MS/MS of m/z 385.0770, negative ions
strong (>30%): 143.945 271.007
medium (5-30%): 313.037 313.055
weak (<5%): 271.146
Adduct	[M-H]-
Formula	C16H23BrN2O4
Fragments	313.055 C13H18BrN2O2-; 271.007 C10H12BrN2O2-; 143.945 C4H3BrN-
Groups	carboxylic acid, amide, aryl bromide
Smiles	CC(C)n1cc(Br)cc1C(=O)N(CCC(=O)O)C1CCOCC1
Instrument	Bruker timsTOF Pro 2
Collision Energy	40 eV
Ccs	191.6
